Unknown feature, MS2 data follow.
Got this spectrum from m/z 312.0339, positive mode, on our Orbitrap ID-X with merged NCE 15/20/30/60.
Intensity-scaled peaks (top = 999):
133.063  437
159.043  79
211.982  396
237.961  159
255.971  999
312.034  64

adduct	[M+H]+
neutral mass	311.0269
formula	C12H14BrN3O2
rdbe	7
smiles	CC(C)(C)OC(=O)Nc1ccc2ncc(Br)n2c1
